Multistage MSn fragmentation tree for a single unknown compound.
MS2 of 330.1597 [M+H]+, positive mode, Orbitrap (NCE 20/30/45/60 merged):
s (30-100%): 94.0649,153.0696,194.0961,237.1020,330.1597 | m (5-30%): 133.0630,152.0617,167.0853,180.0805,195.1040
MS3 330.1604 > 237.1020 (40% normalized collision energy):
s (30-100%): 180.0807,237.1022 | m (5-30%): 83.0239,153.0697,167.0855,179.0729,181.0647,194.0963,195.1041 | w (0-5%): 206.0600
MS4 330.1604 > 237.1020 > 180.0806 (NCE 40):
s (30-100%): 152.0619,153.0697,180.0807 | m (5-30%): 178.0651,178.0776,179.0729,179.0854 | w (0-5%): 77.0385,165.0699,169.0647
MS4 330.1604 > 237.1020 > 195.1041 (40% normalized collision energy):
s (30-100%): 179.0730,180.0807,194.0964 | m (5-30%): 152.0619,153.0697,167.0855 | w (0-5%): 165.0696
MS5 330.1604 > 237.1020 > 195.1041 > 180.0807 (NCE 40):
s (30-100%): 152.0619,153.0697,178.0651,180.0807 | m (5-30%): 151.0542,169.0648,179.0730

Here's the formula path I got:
C21H20N3O+ -(C6H7N)-> C15H13N2O+ -(C2H3NO)-> C13H10N+
C21H20N3O+ -(C6H7N)-> C15H13N2O+ -(CNO)-> C14H13N+ -(CH3)-> C13H10N+
- Based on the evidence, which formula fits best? C21H19N3O
- Compound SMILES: c1ccccc1-c1ccc(C(C)=NNC(=O)Nc2ccccc2)cc1
